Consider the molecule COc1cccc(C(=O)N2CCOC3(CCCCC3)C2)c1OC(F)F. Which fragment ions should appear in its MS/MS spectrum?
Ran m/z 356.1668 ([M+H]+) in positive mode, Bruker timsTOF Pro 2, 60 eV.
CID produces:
strong (>30%): 95.0859 138.0119 151.0398
medium (5-30%): 74.0407 77.0390 93.0700 95.0293 104.0513 108.0211 110.0167 119.0131 136.0159 153.0355 162.0315 168.0225 186.1295
